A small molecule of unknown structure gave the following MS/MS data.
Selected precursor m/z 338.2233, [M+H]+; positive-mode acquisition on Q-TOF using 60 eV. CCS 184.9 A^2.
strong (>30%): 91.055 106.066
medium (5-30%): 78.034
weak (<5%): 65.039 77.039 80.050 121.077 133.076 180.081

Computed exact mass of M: 337.2154
Identify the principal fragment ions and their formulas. 106.066 C7H8N+, 91.055 C7H7+, 78.034 C5H4N+
What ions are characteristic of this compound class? 91.055 = benzyl/tropylium
Molecular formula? C21H27N3O
Please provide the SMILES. CC(c1ccccn1)N(CC(=O)NC1CCCC1)Cc1ccccc1
Can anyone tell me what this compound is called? 2-{benzyl[1-(pyridin-2-yl)ethyl]amino}-N-cyclopentylacetamide
